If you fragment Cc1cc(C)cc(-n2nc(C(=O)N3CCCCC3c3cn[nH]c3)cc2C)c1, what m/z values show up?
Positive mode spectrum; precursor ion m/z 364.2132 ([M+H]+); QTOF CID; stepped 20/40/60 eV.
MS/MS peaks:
135.093  41, 155.062  31, 169.077  106, 170.085  140, 213.103  999, 230.129  102, 231.119  34, 364.213  214
